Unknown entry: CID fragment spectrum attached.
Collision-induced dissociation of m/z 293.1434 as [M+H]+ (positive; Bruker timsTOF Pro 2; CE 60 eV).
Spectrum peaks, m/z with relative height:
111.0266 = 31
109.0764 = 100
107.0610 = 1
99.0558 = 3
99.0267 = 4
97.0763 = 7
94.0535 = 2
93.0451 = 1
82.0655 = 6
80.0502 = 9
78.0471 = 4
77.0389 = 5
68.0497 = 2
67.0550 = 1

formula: C14H20N4OS
smiles: Cc1csc(CNC(=O)N(C)Cc2cnn(C)c2C)c1
name: 3-[(1,5-dimethyl-1H-pyrazol-4-yl)methyl]-3-methyl-1-[(4-methylthiophen-2-yl)methyl]urea
